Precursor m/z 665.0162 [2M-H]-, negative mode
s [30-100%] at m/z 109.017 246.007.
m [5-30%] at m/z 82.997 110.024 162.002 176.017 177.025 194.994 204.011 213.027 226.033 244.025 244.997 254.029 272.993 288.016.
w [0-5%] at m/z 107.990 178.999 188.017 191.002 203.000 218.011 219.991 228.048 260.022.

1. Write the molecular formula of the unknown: C15H11NO4S2
2. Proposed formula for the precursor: C30H21N2O8S4-
3. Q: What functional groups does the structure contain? carboxylic acid; amide; furan; thiophene
4. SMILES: c1csc(C(NC(=O)c2ccc(C(=O)O)o2)c2cccs2)c1
5. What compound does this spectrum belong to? 5-{[bis(thiophen-2-yl)methyl]carbamoyl}furan-2-carboxylic acid
6. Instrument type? Bruker timsTOF Pro 2
7. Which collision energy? 60 eV
8. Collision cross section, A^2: 245.0
